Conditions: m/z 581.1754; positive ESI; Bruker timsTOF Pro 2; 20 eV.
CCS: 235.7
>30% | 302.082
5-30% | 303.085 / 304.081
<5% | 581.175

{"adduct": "[2M+Na]+", "formula": "C14H17NO3S", "fragments": "302.082 C14H17NNaO3S+"}
